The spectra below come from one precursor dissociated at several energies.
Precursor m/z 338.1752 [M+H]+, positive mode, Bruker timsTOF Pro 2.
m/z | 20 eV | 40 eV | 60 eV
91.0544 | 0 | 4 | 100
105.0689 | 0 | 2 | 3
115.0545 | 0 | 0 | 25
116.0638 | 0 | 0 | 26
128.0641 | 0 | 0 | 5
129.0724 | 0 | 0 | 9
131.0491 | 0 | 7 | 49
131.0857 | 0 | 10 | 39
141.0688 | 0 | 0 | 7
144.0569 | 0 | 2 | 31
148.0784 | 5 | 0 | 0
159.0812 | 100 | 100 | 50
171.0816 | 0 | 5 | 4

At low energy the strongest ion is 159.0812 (C11H11O+), but at high energy 91.0544 (C7H7+) outgrows it.
Determine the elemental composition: C21H23NO3
Report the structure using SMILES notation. COCc1cccc(CC(=O)NC(C)c2oc3ccccc3c2C)c1
